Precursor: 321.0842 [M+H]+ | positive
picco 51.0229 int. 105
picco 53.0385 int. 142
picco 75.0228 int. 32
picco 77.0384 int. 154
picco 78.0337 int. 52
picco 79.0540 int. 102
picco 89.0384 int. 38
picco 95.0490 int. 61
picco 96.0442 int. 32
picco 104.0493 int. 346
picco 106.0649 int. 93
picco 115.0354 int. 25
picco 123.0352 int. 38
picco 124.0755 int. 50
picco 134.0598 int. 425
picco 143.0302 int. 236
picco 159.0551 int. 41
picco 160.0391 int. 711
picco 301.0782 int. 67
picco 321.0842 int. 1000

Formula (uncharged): C16H11F3N2O2
Which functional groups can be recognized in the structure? amide; benzene ring; pyridine; furan; trifluoromethyl
Connectivity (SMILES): Cc1ccc2oc(C(=O)Nc3ccc(C(F)(F)F)cc3)cc2n1
Instrument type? Orbitrap ID-X, MSn scans merged into one pseudo-MS2
Which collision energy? stepped or merged NCE 20/40/45/60
